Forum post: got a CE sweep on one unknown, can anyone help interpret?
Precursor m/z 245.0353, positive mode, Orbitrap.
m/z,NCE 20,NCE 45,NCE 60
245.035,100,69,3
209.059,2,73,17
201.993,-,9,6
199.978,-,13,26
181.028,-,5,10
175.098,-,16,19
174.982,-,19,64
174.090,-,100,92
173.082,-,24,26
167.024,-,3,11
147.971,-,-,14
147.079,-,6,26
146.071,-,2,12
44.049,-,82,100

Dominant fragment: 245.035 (C9H11Cl2N4+) at low energy, 44.049 (C2H6N+) at high energy.
Determine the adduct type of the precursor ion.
[M+H]+
Peak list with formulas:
209.059 C9H10ClN4+; 199.978 C7H4Cl2N3+; 175.098 C9H11N4+; 174.982 C6H5Cl2N2+; 174.090 C9H10N4+; 173.082 C9H9N4+; 167.024 C7H6ClN3+; 147.079 C8H9N3+
Formula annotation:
C9H10Cl2N4
Structure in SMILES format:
Nc1cc(Cl)c(NC2=NCCN2)c(Cl)c1
Name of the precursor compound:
apraclonidine
